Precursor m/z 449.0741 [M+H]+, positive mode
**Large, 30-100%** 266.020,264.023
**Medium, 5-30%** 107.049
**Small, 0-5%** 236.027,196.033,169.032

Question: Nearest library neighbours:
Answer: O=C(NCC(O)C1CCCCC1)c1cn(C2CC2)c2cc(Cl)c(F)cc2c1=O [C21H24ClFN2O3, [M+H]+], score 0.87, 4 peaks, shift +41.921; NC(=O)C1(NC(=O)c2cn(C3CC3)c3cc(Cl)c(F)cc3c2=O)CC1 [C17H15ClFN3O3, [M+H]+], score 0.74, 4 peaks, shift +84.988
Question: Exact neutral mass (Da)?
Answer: 448.0660
Question: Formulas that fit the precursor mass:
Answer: C12H21ClN4O10S (+0.3 ppm), C11H18F6N4O4S2 (-1.2 ppm), C21H18ClFN2O4S (+1.9 ppm), C11H19ClF2N8O3S2 (-2.2 ppm); 397 CHNOPSFCl formulas within 10 ppm
Question: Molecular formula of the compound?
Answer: C21H18ClFN2O4S
Question: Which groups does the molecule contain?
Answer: amide, sulfone, benzene ring, pyridine, aryl fluoride, aryl chloride
Question: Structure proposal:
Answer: CS(=O)(=O)c1ccc(CNC(=O)c2cn(C3CC3)c3cc(Cl)c(F)cc3c2=O)cc1
Question: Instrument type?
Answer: Bruker timsTOF Pro 2
Question: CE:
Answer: 40 eV
Question: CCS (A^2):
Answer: 211.2
